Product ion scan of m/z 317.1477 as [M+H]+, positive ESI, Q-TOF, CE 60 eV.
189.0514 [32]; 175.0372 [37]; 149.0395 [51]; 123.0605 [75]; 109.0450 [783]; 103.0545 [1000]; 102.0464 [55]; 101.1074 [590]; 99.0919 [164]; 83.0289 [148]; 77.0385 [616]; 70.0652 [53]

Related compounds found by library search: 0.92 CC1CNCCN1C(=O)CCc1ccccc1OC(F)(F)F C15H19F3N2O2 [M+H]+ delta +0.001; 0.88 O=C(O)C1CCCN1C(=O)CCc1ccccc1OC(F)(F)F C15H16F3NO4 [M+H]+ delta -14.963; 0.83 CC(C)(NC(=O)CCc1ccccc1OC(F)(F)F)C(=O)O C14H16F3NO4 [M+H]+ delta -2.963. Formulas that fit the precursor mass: C18H21FN2S (-1.7 ppm), C15H19F3N2O2 (+1.8 ppm), C14H24ClF3O2 (-4.0 ppm), C12H23F3N2O2S (-8.9 ppm), C21H17FN2 (+9.0 ppm); 42 CHNOPSFCl formulas within 10 ppm. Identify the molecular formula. C15H19F3N2O2. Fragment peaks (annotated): 103.0545 C8H7+, 101.1074 C5H13N2+, 77.0385 C6H5+. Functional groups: amide; tertiary amine; benzene ring; piperazine; trifluoromethyl. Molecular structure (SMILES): CN1CCN(C(=O)CCc2ccccc2OC(F)(F)F)CC1.
